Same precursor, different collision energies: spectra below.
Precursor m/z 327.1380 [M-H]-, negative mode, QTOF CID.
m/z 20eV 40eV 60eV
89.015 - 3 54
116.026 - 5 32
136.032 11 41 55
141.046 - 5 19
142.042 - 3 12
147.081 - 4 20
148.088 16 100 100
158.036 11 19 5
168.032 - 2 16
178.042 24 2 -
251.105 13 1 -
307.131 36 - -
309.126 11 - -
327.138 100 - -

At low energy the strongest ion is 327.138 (C16H16FN6O-), but at high energy 148.088 (C8H10N3-) outgrows it.
Question: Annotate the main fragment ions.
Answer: 309.126 C16H14FN6-, 307.131 C16H15N6O-, 251.105 C13H11N6-, 178.042 C8H5FN3O-, 158.036 C8H4N3O-, 148.088 C8H10N3-, 142.042 C8H4N3-, 141.046 C9H5N2-
Question: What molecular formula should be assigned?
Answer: C16H17FN6O
Question: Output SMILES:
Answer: N#Cc1cnc(NCC2CCC(c3nc(C4CC4)n[nH]3)O2)c(F)c1
